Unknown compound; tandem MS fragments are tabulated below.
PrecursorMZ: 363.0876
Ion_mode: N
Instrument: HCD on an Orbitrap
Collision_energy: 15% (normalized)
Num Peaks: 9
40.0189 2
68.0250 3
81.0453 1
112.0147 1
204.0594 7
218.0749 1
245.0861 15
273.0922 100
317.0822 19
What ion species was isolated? [M+HCOO]-
Monoisotopic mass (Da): 318.0899
State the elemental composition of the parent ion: C14H15N6O4S-
Main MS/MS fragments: 317.0822 C13H13N6O2S-, 273.0922 C12H13N6S-, 204.0594 C10H10N3S-
Looking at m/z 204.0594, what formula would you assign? C10H10N3S-
So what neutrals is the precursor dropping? CH2O2 (formic acid from the adduct) to 317.0822
Q: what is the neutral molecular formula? C13H14N6O2S
Rings/DBs: 10
Structural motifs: carboxylic acid; thiophene; pyrimidine
Structure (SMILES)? CCc1cc2c(NCCn3cc(C(=O)O)nn3)ncnc2s1
